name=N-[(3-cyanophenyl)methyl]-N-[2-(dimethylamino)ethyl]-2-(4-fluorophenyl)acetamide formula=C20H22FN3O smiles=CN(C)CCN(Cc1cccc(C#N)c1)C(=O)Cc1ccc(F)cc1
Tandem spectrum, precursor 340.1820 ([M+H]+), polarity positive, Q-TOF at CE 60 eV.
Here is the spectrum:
peak_list:
  89.0390: 323  # C7H5+
  109.0450: 67  # C7H6F+
  116.0500: 999  # C8H6N+
  204.0811: 27
Collision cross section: 182.1
